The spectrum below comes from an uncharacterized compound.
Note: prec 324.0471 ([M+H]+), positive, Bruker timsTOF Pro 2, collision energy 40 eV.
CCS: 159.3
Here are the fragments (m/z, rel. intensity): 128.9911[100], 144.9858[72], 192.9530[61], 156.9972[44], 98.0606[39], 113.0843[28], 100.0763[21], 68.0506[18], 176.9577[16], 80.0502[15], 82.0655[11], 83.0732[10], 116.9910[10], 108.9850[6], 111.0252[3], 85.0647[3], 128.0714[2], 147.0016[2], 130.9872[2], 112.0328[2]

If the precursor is [M+H]+, then M = 324.0471 - 1.0073 = 323.0398 Da.
formula_candidates=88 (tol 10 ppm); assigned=C12H15ClFNO4S; error=+1.2 ppm; rdbe=5
Product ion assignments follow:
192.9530 C6H3ClFO2S+, loss of C6H13NO2
176.9577 C6H3ClFOS+, loss of C6H13NO3
128.9911 C6H3ClF+, loss of C6H13NO4S
113.0843 C6H11NO+, loss of C6H5ClFO3S
100.0763 C5H10NO+, loss of C7H6ClFO3S
98.0606 C5H8NO+, loss of C7H8ClFO3S
68.0506 C4H6N+, loss of C8H10ClFO4S
Structural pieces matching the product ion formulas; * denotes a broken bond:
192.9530 *S(=O)(=O)c1ccc(F)cc1Cl
128.9911 *c1ccc(F)cc1Cl
113.0843 *CC1CC(OC)CN1*
The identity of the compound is COC1CC(CO)N(S(=O)(=O)c2ccc(F)cc2Cl)C1, formula C12H15ClFNO4S.
